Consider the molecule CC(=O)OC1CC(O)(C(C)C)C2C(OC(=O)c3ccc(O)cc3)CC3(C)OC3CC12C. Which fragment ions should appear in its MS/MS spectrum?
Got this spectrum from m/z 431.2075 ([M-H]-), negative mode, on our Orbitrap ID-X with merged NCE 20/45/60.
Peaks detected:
59.013 : 44%, 83.050 : 3%, 92.026 : 36%, 93.034 : 49%, 95.014 : 7%, 108.021 : 7%, 136.016 : 50%, 137.024 : 65%, 149.097 : 6%, 215.143 : 4%, 233.154 : 4%, 371.184 : 25%, 431.205 : 100%
